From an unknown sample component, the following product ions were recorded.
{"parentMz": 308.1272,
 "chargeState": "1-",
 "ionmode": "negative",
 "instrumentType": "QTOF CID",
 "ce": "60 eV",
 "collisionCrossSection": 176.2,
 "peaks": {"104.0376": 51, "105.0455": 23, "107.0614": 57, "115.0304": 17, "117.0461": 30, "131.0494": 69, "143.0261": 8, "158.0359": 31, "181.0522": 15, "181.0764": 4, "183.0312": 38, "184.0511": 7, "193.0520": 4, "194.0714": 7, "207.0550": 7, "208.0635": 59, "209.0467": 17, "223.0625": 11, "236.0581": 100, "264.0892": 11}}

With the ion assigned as [M-H]-, the free molecule has mass 308.1272 + 1.0073 = 309.1345.
Mass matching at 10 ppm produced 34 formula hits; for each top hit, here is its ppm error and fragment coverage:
C15H15N7O +2.2 ppm, 100%
C10H15F4N7 +6.4 ppm, 93%
C14H19N3O5 +6.5 ppm, 82%
Since C15H15N7O explains more fragment intensity than any rival, it was chosen (+2.2 ppm, RDBE 12).
How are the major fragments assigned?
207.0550 C13H7N2O-, loss of C2H7N5
194.0714 C12H8N3-, loss of C3H6N4O
184.0511 C10H6N3O-, loss of C5H8N4
183.0312 C9H3N4O-, loss of C6H11N3
117.0461 C7H5N2-, loss of C8H9N5O
115.0304 C7H3N2-, loss of C8H11N5O
107.0614 C6H7N2-, loss of C9H7N5O
105.0455 C6H5N2-, loss of C9H9N5O
104.0376 C6H4N2-, loss of C9H10N5O
Our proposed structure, Cn1nnnc1-c1cccc(NC(=O)c2n[nH]c3c2CCC3)c1, matches the formula C15H15N7O.
